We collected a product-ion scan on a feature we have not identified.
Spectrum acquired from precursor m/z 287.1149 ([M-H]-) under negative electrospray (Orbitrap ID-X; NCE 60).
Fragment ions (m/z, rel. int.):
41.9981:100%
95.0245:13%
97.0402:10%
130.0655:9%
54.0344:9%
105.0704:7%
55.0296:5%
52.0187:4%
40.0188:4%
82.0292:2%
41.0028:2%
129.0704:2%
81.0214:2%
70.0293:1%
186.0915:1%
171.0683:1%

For [M-H]- the neutral molecule weighs 287.1149 + 1.0073 = 288.1222.
15 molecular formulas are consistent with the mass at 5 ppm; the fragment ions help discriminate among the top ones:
C14H16N4O3 -0.2 ppm, 100%
C9H17ClN8O +2.7 ppm, 98%
C8H17N8O2P +3.4 ppm, 94%
C11H17FN4O4 -4.2 ppm, 99%
C9H16F4N4O2 +4.3 ppm, 82%
Parsimony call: C14H16N4O3 (-0.2 ppm, RDBE 9) beats C11H17FN4O4, which covers the fragments equally but needs more heteroatom kinds.
Taking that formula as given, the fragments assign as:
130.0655 C9H8N-, loss of C5H7N3O3
105.0704 C8H9-, loss of C6H6N4O3
95.0245 C4H3N2O-, loss of C10H12N2O2
41.9981 CNO-, loss of C13H15N3O2; cyanate
40.0188 C2H2N-, loss of C12H13N3O3
The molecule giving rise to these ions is Cc1cccc(C)c1CNC(=O)c1cn(CC(=O)O)nn1 (C14H16N4O3).
Exact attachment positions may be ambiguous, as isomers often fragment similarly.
